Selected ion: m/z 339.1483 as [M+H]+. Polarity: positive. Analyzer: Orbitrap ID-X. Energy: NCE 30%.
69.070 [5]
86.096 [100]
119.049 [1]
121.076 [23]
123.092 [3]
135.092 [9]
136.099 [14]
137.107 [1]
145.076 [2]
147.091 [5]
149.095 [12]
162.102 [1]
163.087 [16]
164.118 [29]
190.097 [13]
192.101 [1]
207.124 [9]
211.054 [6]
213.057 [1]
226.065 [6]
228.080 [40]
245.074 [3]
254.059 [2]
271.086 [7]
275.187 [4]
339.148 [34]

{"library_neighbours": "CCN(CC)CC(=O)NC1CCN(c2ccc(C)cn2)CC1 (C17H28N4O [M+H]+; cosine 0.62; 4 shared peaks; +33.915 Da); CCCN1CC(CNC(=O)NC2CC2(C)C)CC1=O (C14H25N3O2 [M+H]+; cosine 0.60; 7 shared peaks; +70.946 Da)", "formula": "C15H22N4O3S", "fragments": "228.080 C9H14N3O2S+, 164.118 C9H14N3+, 86.096 C5H12N+", "smiles": "Cc1cc2c(cc1NC(=O)NC1CCCC1)N(C)S(=O)(=O)N2C"}
